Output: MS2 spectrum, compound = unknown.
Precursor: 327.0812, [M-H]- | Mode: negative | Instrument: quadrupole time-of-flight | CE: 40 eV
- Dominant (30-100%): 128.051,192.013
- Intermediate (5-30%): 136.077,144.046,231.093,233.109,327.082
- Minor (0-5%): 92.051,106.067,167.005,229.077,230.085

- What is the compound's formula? C17H16N2O3S
- Any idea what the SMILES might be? COCc1ccccc1NS(=O)(=O)c1ccc2ncccc2c1
